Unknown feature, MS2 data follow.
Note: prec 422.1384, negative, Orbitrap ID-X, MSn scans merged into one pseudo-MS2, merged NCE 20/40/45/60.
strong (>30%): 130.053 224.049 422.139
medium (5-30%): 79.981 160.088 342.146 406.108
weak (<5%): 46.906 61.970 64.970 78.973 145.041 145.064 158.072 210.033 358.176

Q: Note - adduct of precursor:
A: [M-H]-
Q: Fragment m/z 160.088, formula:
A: C9H10N3-
Q: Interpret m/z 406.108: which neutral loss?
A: CH4
Q: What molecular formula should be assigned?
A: C20H21N7O2S
Q: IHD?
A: 14
Q: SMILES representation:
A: O=S(N)(=O)c1cc(Nc2nccc(N(C)c3ccc4c(C)[nH]nc4c3)n2)ccc1C
Q: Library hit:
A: VEGFR-2-IN-6
